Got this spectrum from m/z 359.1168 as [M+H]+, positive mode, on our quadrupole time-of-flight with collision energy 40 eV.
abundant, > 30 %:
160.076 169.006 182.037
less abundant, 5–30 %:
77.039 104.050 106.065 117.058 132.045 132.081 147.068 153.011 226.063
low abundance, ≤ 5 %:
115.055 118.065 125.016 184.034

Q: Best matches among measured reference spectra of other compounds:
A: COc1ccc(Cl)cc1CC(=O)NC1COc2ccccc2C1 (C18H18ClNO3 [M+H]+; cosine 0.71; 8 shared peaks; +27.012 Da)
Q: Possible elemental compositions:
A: C25H14N2O (-3.0 ppm), C19H19ClN2O3 (+3.1 ppm), C24H19ClO (-8.2 ppm); 105 CHNOPSFCl formulas within 10 ppm
Q: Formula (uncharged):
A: C19H19ClN2O3
Q: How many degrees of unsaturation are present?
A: 11
Q: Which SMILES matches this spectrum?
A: CN(Cc1c(Cl)cccc1C(=O)O)C1CCN(c2ccccc2)C1=O
